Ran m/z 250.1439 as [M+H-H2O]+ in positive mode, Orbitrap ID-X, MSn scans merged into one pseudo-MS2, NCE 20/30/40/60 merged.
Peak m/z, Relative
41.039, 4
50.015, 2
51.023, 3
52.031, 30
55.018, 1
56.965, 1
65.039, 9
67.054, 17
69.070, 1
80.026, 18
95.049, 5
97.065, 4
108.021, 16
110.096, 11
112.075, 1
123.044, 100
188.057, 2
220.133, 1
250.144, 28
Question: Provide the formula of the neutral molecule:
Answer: C14H21NO4
Question: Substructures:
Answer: amide, alcohol, furan
Question: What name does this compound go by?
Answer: 2-ethyl-N-[(4-hydroxyoxan-4-yl)methyl]-N-methylfuran-3-carboxamide
Question: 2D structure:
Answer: N(C)(CC1(O)CCOCC1)C(=O)c1ccoc1CC
